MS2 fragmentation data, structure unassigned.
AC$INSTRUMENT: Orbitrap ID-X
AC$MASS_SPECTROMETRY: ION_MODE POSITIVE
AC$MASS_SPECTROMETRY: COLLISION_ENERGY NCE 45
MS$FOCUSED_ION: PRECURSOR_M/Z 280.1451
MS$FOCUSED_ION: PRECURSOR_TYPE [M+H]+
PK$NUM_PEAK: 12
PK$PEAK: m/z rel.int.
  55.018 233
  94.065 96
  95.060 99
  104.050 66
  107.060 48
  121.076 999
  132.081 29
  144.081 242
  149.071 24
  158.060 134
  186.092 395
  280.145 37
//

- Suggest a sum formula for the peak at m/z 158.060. C10H8NO+
- Elemental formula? C17H17N3O
- Superclass/class: Organoheterocyclic compounds > Indoles and derivatives > N-alkylindoles
- Detected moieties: ketone; benzene ring; indole; imidazole
- Connectivity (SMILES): Cn1cc(C(=O)C2CCc3nc[nH]c3C2)c2ccccc21
- What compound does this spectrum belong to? Ramosetron
